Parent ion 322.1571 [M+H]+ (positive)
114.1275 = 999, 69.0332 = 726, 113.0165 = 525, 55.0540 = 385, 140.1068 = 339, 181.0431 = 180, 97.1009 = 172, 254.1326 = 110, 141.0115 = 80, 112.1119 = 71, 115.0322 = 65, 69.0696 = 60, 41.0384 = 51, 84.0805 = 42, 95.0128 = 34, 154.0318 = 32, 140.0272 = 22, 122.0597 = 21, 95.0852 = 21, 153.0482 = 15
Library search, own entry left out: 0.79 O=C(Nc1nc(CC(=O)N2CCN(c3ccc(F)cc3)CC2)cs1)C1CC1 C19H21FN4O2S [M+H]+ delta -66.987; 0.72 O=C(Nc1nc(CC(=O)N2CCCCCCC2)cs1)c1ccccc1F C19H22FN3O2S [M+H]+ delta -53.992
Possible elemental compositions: C8H22ClF2N7O2 (+2.1 ppm), C14H22F3N3S (+3.6 ppm), C16H23N3O2S (-4.0 ppm); 17 CHNOPSFCl formulas within 5 ppm
Identify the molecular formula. C16H23N3O2S
Determine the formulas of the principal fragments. 114.1275 C7H16N+, 113.0165 C4H5N2S+, 69.0332 C4H5O+
Any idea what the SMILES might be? CCC1CCCCN1C(=O)Cc1csc(NC(=O)C2CC2)n1
Instrument: Orbitrap ID-X
Collision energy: 60% (normalized)
